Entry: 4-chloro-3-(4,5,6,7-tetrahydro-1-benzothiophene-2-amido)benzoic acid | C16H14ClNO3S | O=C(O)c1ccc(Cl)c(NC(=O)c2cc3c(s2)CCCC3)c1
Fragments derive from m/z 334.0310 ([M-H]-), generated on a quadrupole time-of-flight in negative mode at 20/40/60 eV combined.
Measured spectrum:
89.0270	83
126.0120	84
137.0430	184
254.0650	725
290.0412	495
334.0319	1000
Ion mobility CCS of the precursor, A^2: 179.4
